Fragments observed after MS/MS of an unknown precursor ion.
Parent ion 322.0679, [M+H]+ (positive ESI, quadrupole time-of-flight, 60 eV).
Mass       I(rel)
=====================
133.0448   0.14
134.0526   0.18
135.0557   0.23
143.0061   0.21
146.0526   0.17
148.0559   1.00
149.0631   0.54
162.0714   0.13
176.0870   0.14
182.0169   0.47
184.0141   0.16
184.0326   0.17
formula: C13H17ClFNO3S
rdbe: 5
smiles: CS(=O)(=O)CCN1CCOC(c2ccc(F)c(Cl)c2)C1
name: 2-(3-chloro-4-fluorophenyl)-4-(2-methanesulfonylethyl)morpholine
